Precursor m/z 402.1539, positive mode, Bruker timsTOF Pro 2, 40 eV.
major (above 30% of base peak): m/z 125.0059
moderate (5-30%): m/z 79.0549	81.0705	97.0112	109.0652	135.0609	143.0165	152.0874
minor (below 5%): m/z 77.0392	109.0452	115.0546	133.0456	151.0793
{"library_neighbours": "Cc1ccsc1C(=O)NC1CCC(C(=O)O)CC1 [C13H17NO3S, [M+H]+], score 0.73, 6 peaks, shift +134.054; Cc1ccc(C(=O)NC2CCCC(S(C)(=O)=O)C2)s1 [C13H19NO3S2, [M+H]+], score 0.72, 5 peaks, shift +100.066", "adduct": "[M+H]+", "candidate_formulas": "C13H27N3O9S (-0.4 ppm), C22H24FNO3S (+1.3 ppm), C18H23N7S2 (+2.5 ppm), C16H24ClF4N3O2 (-6.7 ppm), C11H28N7O3PS2 (+8.4 ppm); 121 CHNOPSFCl formulas within 10 ppm", "formula": "C22H24FNO3S", "fragments": "143.0165 C6H7O2S+; 135.0609 C9H8F+; 125.0059 C6H5OS+; 109.0652 C7H9O+; 81.0705 C6H9+", "diagnostic_ions": "109.0452 = fluorobenzyl", "smiles": "C1CCC(C(=O)NC2CC2c2cccc(F)c2)(S(=O)(=O)c2ccccc2)CC1"}
